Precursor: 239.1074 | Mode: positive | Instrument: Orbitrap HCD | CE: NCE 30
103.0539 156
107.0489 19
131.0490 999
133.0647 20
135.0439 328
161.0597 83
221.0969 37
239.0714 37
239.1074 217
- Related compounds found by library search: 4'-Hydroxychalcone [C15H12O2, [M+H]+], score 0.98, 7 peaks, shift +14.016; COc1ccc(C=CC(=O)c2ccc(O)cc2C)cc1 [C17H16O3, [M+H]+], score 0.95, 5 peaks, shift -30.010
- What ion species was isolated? [M+H]+
- Uncharged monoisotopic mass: 238.0994
- Formula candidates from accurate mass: C9H14N6S (+0.2 ppm), C13H15FO3 (-1.7 ppm), C16H14O2 (+3.1 ppm); 9 CHNOPSFCl formulas within 5 ppm
- Molecular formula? C16H14O2
- Write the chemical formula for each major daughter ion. 221.0969 C16H13O+; 161.0597 C10H9O2+; 135.0439 C8H7O2+; 131.0490 C9H7O+; 103.0539 C8H7+
- Marker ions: 135.0439 = methylenedioxybenzyl or methoxybenzoyl
- Elucidated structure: O(C)c1ccc(C(=O)C=Cc2ccccc2)cc1
- Assigned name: 4'-Methoxychalcone
